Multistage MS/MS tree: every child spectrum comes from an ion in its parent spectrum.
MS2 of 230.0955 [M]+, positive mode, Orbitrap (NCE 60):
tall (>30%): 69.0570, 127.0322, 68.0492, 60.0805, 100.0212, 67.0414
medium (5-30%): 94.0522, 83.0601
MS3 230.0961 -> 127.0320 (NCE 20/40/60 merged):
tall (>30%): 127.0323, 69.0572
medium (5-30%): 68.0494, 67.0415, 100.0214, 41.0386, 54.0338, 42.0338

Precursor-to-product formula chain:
C9H16N3O2S+ -(C4H9NO2)-> C5H7N2S+
Formula: C9H16N3O2S+
Class: Carboxylic acids and derivatives / Amino acids, peptides, and analogues
Smiles: [nH]1c(CC(C(=O)O)[N+](C)(C)C)c[nH]c1=S
Name: trimethyl-[(2S)-1-oxidanyl-1-oxidanylidene-3-(2-sulfanylidene-1,3-dihydroimidazol-4-yl)propan-2-yl]azanium
